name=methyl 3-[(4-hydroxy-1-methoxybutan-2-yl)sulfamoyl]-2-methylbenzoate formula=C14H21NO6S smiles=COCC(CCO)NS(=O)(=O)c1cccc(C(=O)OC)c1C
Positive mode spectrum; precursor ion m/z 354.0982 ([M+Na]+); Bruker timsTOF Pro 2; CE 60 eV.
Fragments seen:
65.040 (4, C5H5+), 70.066 (6, C4H8N+), 74.014 (3), 88.075 (11), 91.055 (100, C7H7+), 92.053 (3), 93.069 (5), 93.073 (4), 100.024 (3), 120.094 (3), 155.017 (4, C7H7O2S+)
CCS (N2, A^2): 181.8
